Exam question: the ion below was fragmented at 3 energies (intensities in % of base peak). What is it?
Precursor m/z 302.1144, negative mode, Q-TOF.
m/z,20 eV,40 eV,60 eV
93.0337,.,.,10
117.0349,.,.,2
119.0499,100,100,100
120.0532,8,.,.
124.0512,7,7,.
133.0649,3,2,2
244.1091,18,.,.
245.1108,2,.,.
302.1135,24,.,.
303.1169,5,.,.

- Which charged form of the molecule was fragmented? [M-H]-
- Base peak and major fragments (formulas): 244.1091 C13H14N3O2-; 119.0499 C8H7O-
- What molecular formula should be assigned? C15H17N3O4
- What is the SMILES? CC(NC(=O)c1cn(C)cn1)c1ccc(OCC(=O)O)cc1
